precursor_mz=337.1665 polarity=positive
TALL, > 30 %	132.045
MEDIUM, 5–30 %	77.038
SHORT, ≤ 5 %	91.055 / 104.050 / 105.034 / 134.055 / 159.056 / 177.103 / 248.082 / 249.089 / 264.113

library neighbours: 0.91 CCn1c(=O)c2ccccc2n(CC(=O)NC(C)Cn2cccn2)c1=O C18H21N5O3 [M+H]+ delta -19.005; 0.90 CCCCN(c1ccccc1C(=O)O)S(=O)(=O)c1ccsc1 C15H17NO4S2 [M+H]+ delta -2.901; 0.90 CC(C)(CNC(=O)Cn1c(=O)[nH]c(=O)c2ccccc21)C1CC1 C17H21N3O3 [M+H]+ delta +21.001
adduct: [M+H]+
formula: C19H20N4O2
rdbe: 12
smiles: c1c(C)cccc1-c1noc(CNc2ccccc2C(=O)N(C)C)n1
instrument: Bruker timsTOF Pro 2
collision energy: 40 eV
ccs: 179.2
